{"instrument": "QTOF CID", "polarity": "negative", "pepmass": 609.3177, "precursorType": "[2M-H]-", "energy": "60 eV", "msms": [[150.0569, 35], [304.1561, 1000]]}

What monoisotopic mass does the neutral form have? 305.1627. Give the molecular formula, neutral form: C17H23NO4. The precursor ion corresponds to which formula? C34H45N2O8-. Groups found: amide; phenol; benzene ring. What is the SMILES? Cc1ccc(C(=O)NC2CCOC3(CCOCC3)C2)cc1O.
